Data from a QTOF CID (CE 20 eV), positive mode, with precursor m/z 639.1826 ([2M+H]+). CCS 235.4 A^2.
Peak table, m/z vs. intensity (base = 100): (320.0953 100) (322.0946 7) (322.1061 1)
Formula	C16H17NO4S
